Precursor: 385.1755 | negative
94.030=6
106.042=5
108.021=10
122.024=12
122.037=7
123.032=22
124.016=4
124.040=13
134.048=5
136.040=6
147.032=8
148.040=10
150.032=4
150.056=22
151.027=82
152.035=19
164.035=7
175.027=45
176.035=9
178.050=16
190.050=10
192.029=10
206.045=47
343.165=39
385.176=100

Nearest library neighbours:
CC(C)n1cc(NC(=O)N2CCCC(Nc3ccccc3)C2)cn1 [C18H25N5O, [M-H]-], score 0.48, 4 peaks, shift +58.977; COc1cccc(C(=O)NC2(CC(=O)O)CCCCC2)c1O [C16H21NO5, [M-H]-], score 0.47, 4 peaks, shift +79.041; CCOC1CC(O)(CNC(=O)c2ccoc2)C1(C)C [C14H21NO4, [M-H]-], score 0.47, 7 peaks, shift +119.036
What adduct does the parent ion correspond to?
[M-H]-
Mass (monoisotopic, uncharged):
386.1842
Candidate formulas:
C12H25F3N8OS (+0.9 ppm), C21H26N2O5 (-3.6 ppm), C17H22F4N6 (-3.7 ppm), C12H28FN6O5P (-3.9 ppm), C27H24F2 (-4.7 ppm); 44 CHNOPSFCl formulas within 5 ppm
Which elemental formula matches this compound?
C21H26N2O5
Write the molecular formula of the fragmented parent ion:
C21H25N2O5-
Compound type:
Organoheterocyclic compounds > Benzoxazines > Benzoxazinones
Which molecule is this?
Olodaterol
Assigned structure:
COc1ccc(CC(C)(C)NCC(O)c2cc(O)cc3c2OCC(=O)N3)cc1
MS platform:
Orbitrap ID-X, MSn scans merged into one pseudo-MS2
Energy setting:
merged NCE 20/40/45/60
